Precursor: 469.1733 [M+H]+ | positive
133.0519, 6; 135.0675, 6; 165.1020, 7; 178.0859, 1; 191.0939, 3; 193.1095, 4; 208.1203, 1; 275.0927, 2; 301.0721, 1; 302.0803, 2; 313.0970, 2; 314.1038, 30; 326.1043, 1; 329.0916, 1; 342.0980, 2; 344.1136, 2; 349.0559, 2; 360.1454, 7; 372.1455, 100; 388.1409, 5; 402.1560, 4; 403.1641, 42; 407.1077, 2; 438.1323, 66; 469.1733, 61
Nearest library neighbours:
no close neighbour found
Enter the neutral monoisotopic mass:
468.1677
Identify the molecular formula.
C23H25ClN6O3
What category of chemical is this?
Morpholines
Q: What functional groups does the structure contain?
amide, methoxy, aniline nitrogen, benzene ring, morpholine, pyrimidine, aryl chloride
Structure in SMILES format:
CNC(=O)c1ccccc1Nc1nc(Nc2ccc(N3CCOCC3)cc2OC)ncc1Cl
Instrument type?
Orbitrap ID-X
CE:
stepped or merged NCE 20/30/60
